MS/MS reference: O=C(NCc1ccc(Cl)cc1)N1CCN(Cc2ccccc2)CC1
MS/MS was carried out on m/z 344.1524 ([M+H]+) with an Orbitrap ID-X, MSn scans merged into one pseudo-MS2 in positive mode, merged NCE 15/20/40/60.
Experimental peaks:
m/z  интенсивность  отнесение
177.139  66  C11H17N2+
91.054  100  C7H7+
85.076  8  C4H9N2+
65.038  31  C5H5+
63.023  4
56.049  4  C3H6N+
51.023  4  C4H3+
